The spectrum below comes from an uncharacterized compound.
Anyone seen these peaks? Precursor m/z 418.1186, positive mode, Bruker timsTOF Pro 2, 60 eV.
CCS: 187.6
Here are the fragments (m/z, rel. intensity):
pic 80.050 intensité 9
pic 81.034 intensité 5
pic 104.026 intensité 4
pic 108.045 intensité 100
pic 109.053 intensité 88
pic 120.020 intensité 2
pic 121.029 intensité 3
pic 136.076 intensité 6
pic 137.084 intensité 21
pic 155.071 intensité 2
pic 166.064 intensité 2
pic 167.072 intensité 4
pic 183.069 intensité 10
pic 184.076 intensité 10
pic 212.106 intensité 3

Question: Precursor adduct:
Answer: [M+H]+
Question: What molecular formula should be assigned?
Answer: C18H19N5O5S
Question: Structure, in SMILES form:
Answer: CCOc1ccc(NS(=O)(=O)c2ccc(C(=O)NCc3n[nH]c(=O)[nH]3)cc2)cc1
Question: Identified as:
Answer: 4-[(4-ethoxyphenyl)sulfamoyl]-N-[(5-oxo-4,5-dihydro-1H-1,2,4-triazol-3-yl)methyl]benzamide
